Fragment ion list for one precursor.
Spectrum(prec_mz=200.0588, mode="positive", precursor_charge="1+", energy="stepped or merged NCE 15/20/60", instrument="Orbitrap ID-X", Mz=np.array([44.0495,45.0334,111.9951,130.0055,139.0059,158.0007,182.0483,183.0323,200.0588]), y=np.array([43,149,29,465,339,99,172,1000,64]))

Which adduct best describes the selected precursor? [M+H]+
Anyone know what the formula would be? C8H10ClN3O
Which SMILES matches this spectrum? NCCNC(=O)c1ccc(Cl)cn1
Name: Lazabemide
